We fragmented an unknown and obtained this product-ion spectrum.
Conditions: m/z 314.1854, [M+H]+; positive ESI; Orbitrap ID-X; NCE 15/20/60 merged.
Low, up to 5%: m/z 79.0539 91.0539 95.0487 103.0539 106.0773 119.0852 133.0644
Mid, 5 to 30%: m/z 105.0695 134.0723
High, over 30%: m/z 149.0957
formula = C18H23N3O2
smiles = COc1c(C)cc(CN(C)C(=O)c2n[nH]c3c2CCC3)cc1C
